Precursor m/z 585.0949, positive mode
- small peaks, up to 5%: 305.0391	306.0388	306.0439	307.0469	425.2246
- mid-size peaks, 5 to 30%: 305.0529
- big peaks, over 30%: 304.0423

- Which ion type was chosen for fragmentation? [2M+Na]+
- Neutral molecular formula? C13H12FNO3S
- How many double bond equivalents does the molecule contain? 8
- Instrument: Bruker timsTOF Pro 2
- Collision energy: 60 eV
- CCS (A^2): 231.3
